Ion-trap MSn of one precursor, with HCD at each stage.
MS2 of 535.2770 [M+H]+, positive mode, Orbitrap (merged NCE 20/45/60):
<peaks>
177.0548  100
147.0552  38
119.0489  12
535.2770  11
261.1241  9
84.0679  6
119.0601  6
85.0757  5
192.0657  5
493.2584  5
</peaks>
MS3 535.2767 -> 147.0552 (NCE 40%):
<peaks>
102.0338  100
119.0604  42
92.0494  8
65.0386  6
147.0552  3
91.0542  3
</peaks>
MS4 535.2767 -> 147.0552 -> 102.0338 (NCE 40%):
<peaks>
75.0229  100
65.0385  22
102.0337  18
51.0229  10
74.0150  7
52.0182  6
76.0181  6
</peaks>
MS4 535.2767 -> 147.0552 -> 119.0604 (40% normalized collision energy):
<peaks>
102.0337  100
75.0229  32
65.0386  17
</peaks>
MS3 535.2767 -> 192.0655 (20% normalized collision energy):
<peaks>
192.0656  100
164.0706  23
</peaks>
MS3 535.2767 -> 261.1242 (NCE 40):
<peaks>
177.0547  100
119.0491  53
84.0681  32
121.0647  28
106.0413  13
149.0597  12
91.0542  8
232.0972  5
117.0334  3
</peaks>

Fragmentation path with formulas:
C27H35N8O4+ -(C19H28N6O3)-> C8H7N2O+ -(CH3NO)-> C7H4N+
C27H35N8O4+ -(C19H28N6O3)-> C8H7N2O+ -(CO)-> C7H7N2+
C27H35N8O4+ -(C17H25N7O)-> C10H10NO3+
C27H35N8O4+ -(C13H18N6O)-> C14H17N2O3+
FORMULA: C27H34N8O4
SMILES: COC(=O)c1cc(CN2CCN(C(=N)N)CC2)cc(C(=O)N2CCN(C(=O)c3ccc(C(=N)N)cc3)CC2)c1
